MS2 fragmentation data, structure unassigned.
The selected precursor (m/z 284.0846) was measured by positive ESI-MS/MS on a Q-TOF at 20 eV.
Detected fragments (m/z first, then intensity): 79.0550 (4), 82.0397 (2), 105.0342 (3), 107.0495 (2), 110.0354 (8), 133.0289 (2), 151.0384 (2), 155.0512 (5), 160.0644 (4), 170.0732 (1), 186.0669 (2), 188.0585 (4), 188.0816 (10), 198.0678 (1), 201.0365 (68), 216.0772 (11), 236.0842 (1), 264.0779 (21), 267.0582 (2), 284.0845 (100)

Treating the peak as [M+H]+ leaves a neutral of 284.0846 - 1.0073 = 283.0773 Da.
Formula: C12H11F2N3O3, +1.7 ppm, RDBE 8 (one of 32 candidates at 10 ppm).
Formulas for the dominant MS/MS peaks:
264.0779 C12H11FN3O3+, loss of hydrogen fluoride (FH)
216.0772 C11H10N3O2+, loss of CH2F2O
201.0365 C9H7F2O3+, loss of C3H5N3
188.0816 C10H10N3O+, loss of C2H2F2O2
110.0354 C4H4N3O+, loss of C8H8F2O2
Bond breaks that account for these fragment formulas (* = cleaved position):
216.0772 *c1ccc(C(=O)Nc2cn[nH]c2)cc1OC
201.0365 *C(=O)c1ccc(OC(F)F)c(OC)c1
188.0816 *c1ccc(C(=O)Nc2cn[nH]c2)cc1*
110.0354 *C(=O)Nc1cn[nH]c1
Best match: COc1cc(C(=O)Nc2cn[nH]c2)ccc1OC(F)F [C12H11F2N3O3]
